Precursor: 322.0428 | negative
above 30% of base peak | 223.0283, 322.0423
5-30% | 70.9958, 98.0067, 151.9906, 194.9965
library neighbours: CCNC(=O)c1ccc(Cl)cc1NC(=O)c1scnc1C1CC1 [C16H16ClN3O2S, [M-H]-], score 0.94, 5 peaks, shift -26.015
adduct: [M-H]-
formula: C14H14ClN3O2S
rdbe: 9
smiles: N(CC)C(=O)c1cc(Cl)ccc1NC(=O)c1scnc1C
instrument: Bruker timsTOF Pro 2
collision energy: stepped 20/40/60 eV
ccs: 171.0
